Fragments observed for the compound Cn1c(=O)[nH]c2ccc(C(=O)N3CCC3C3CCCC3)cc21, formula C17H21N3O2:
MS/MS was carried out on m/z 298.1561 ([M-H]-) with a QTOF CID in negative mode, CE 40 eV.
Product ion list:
strong (>30%): 146.0480 202.0618 270.1243
medium (5-30%): 147.0555 298.1513
Collision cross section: 181.1
